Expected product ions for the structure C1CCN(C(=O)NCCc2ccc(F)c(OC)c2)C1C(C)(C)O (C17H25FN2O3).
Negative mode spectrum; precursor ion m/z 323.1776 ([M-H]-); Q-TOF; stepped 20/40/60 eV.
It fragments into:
mz | intensity | Annotation
84.0449 | 3 | C4H6NO-
112.0765 | 27 | C6H10NO-
124.0334 | 100 | C7H5FO-
128.1082 | 12 | C7H14NO-
139.0558 | 31 | 
139.0594 | 5 | 
265.1351 | 9 | 
265.1397 | 6 | 
323.1764 | 80 | C17H24FN2O3-
